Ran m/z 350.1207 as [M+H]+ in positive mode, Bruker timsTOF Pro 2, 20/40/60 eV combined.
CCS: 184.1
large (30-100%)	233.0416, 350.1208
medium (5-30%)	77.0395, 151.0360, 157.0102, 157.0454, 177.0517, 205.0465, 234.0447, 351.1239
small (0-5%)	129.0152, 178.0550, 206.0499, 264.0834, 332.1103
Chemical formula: C18H17F2NO4
Predicted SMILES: c1c(C(=O)N(C)C2COCC2O)cc(F)c(Oc2ccccc2)c1F
Name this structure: rac-3,5-difluoro-N-[(3R,4S)-4-hydroxyoxolan-3-yl]-N-methyl-4-phenoxybenzamide
